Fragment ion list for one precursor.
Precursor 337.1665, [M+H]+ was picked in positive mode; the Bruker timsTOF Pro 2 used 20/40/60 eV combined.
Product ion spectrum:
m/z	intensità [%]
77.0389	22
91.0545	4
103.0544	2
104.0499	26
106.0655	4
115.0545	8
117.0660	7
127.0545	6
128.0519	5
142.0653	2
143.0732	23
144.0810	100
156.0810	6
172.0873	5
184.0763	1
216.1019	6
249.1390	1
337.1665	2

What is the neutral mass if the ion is [M+H]+? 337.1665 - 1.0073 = 336.1592 Da.
Formula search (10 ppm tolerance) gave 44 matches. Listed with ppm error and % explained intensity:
C16H21FN4O3 -1.6 ppm, 97%
C19H20N4O2 +1.8 ppm, 98%
C9H18F2N10O2 +3.0 ppm, 96%
C16H24N4O2S -8.3 ppm, 98%
Coverage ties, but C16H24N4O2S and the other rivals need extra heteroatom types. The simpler C19H20N4O2 is right (+1.8 ppm; RDBE 12).
Explaining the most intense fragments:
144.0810 C10H10N+, loss of C9H11N3O2
143.0732 C10H9N+, loss of C9H12N3O2
115.0545 C9H7+, loss of C10H14N4O2
104.0499 C7H6N+, loss of C12H15N3O2
77.0389 C6H5+, loss of C13H16N4O2; phenyl
Fragment-to-structure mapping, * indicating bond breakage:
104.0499 *Cc1cccc(N*)c1
77.0389 *c1ccccc1
Everything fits COC(=O)Cc1cccc(NC(C)c2cn(-c3ccccc3)nn2)c1, a C19H20N4O2 molecule.
